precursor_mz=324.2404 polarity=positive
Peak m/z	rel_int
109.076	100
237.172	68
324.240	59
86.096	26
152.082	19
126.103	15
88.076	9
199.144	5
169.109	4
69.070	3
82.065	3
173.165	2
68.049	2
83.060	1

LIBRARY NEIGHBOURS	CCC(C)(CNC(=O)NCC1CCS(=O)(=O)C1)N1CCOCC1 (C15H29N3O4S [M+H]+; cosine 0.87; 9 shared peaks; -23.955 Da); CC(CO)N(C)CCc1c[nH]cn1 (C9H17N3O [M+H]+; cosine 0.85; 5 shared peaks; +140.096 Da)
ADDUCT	[M+H]+
FORMULA	C16H29N5O2
FRAGMENTS	237.172 C12H21N4O+, 109.076 C6H9N2+, 86.096 C5H12N+
RDBE	5
GROUPS	tertiary amine, urea, morpholine, pyrazole
SMILES	CCC(C)(CNC(=O)NCCc1cnn(C)c1)N1CCOCC1
NAME	3-[2-(1-methyl-1H-pyrazol-4-yl)ethyl]-1-[2-methyl-2-(morpholin-4-yl)butyl]urea
INSTRUMENT	Bruker timsTOF Pro 2
COLLISION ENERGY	20/40/60 eV combined
CCS	171.4
